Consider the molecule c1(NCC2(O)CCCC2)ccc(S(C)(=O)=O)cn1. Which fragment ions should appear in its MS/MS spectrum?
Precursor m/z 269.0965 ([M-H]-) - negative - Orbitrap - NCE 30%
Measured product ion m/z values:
BEGIN PEAKS
63.962=7 O2S-
78.985=100 CH3O2S-
156.012=3 C6H6NO2S-
158.027=9 C6H8NO2S-
170.015=9 C6H6N2O2S-
171.023=15 C6H7N2O2S-
185.038=55 C7H9N2O2S-
269.096=38 C12H17N2O3S-
END PEAKS
